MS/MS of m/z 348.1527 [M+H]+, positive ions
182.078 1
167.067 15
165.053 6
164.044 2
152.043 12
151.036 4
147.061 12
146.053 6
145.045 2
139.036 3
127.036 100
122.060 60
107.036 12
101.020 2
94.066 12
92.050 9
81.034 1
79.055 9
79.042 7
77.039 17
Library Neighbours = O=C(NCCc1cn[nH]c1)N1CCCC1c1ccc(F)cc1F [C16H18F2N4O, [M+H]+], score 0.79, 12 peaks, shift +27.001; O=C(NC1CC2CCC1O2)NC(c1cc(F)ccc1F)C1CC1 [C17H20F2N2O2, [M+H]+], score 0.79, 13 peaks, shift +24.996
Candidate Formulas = C18H19F2N3O2 (+2.6 ppm), C12H21N5O7 (+3.8 ppm), C13H19F6N3O (+6.3 ppm), C13H17F4N7 (-7.9 ppm); 60 CHNOPSFCl formulas within 10 ppm
Formula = C18H19F2N3O2
Precursor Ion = C18H20F2N3O2+
Groups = methoxy, urea, benzene ring, pyridine, pyrrolidine, aryl fluoride
Smiles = COc1cccc(CNC(=O)N2CCCC2c2ccc(F)c(F)c2)n1
Instrument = Bruker timsTOF Pro 2
Collision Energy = 60 eV
Ccs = 177.5
